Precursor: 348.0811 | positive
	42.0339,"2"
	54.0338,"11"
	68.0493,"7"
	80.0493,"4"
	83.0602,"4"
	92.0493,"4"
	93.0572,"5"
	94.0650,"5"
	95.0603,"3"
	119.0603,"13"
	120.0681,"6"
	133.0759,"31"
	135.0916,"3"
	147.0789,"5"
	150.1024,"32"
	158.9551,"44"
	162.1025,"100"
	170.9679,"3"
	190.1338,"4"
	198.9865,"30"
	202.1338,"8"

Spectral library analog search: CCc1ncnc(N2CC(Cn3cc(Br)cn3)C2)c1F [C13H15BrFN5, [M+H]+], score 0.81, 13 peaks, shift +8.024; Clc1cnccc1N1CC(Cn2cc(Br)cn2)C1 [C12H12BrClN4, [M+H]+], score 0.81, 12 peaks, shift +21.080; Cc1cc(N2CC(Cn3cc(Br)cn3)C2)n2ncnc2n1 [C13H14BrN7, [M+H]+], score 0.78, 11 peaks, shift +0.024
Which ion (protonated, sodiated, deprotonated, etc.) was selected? [M+H]+
Neutral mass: 347.0746
Top-ranked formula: C15H18BrN5
Formula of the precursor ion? C15H19BrN5+
Formula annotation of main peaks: 198.9865 C7H8BrN2+, 162.1025 C9H12N3+, 158.9551 C4H4BrN2+, 150.1024 C8H12N3+, 133.0759 C8H9N2+
Proposed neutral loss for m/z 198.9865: C8H11N3
Moieties: pyrazole, pyrimidine, aryl bromide
SMILES: Brc1cnn(CC2CN(c3cc(C)nc(C4CC4)n3)C2)c1
Instrument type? Orbitrap ID-X
CE: NCE 60
